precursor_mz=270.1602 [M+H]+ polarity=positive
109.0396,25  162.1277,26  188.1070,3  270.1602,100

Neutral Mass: 269.1528
Formula: C16H19N3O
Fragments: 162.1277 C11H16N+; 109.0396 C5H5N2O+
Smiles: Cc1[nH]ncc1C(=O)N1CCC(c2ccccc2)CC1
Instrument: Orbitrap ID-X
Collision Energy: NCE 20%
